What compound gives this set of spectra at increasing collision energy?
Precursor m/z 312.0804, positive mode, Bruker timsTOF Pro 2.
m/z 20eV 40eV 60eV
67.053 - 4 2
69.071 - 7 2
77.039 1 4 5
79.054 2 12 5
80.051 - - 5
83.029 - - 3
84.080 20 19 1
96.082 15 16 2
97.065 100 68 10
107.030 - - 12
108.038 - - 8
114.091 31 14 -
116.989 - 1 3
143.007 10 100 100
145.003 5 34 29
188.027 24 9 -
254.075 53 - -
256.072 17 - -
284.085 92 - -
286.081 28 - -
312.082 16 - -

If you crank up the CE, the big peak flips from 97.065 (C6H9O+) to 143.007 (C7H5ClF+).
In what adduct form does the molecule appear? [M+H-NH3]+
Which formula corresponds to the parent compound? C15H18ClFN2O3
Q: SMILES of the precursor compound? NC(=O)C1(CNC(=O)Cc2c(F)cccc2Cl)CCOCC1
